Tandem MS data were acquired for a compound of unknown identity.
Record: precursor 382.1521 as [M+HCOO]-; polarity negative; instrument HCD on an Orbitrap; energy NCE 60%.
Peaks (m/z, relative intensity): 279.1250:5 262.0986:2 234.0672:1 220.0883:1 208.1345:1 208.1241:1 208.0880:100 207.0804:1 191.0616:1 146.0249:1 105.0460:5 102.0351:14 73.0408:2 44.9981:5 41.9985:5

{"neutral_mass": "337.1539", "precursor_ion": "C19H20N5O4-", "fragments": "279.1250 C16H15N4O-; 208.0880 C13H10N3-; 102.0351 C7H4N-; 41.9985 CNO-", "diagnostic_ions": "41.9985 = cyanate", "formula": "C18H19N5O2", "rdbe": "12", "groups": "amide, urea, benzene ring, pyrazole", "smiles": "CNC(=O)NCCC(=O)Nc1ccc(-n2ncc3ccccc32)cc1"}
